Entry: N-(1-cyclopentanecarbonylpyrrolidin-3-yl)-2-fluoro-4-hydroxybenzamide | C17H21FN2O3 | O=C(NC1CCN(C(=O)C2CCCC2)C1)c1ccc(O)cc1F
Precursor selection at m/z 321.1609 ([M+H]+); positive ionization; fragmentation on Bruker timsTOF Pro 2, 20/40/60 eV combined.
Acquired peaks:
225.104 999 C11H14FN2O2+
139.019 593 C7H4FO2+
321.161 566 C17H22FN2O3+
183.150 99 C10H19N2O+
87.092 72 C4H11N2+
83.029 32 C5H4F+
208.077 30 C11H11FNO2+
70.066 27 C4H8N+
CCS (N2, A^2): 176.2
